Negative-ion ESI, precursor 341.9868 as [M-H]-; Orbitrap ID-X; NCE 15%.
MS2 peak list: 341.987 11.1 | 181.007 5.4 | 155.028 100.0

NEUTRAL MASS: 342.9949
FORMULA: C13H11Cl2N3O2S
RDBE: 9
SMILES: Cc1ccsc1C(=O)NNC(=O)Nc1ccc(Cl)c(Cl)c1
